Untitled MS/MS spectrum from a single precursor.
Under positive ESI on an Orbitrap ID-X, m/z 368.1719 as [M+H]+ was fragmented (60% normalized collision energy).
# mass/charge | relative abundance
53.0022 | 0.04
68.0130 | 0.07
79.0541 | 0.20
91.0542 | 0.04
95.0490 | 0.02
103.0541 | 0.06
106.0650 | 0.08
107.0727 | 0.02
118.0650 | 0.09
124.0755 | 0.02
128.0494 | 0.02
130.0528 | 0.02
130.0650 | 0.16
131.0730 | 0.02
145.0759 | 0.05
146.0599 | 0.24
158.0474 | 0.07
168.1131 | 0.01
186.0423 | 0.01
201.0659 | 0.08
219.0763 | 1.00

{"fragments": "201.0659 C11H9N2O2+, 158.0474 C9H6N2O+, 145.0759 C9H9N2+, 79.0541 C6H7+, 68.0130 C3H2NO+", "formula": "C19H21N5O3", "groups": "amide, benzene ring, piperidine, pyrazole", "smiles": "Cc1ccc(-n2[nH]c(C(=O)N3CCC(c4nc(C)no4)CC3)cc2=O)cc1"}
